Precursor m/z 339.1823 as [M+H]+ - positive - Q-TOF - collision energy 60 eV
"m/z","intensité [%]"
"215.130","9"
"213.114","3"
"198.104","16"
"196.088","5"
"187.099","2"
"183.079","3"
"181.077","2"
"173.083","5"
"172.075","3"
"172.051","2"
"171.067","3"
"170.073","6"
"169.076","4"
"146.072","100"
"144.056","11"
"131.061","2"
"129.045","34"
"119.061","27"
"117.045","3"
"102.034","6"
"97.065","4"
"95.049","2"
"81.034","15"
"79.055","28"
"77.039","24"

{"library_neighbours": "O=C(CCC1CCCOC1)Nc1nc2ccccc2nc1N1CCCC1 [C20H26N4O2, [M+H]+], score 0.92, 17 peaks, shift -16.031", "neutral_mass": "338.1743", "candidate_formulas": "C19H22N4O2 (+2.2 ppm), C14H28FN2O4P (-6.1 ppm), C15H28ClFN2O3 (-6.6 ppm), C16H32ClO3P (-8.1 ppm); 38 CHNOPSFCl formulas within 10 ppm", "formula": "C19H22N4O2", "smiles": "c1ccc2nc(N3CCCC3)c(NC(=O)C3CC4CCC3O4)nc2c1"}
